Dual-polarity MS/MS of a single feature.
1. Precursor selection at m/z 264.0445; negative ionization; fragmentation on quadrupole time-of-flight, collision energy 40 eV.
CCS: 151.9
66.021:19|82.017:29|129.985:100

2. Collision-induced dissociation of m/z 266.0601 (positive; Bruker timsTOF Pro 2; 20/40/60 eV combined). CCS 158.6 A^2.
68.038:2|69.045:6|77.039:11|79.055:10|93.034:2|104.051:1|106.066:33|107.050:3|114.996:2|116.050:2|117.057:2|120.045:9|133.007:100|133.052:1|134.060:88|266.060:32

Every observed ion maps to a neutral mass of 265.0518 from 264.0445 as [M-H]-, 265.0528 from 266.0601 as [M+H]+.
Q: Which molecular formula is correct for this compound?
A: C11H11N3O3S
Q: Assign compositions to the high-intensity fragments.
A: from the [M+H]+ precursor, 134.060 C8H8NO+; 133.007 C3H5N2O2S+; 106.066 C7H8N+; 79.055 C6H7+; 77.039 C6H5+
Q: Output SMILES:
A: c12ccccc1N(S(=O)(=O)c1cn[nH]c1)CCO2
Q: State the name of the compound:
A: 4-(1H-pyrazole-4-sulfonyl)-3,4-dihydro-2H-1,4-benzoxazine
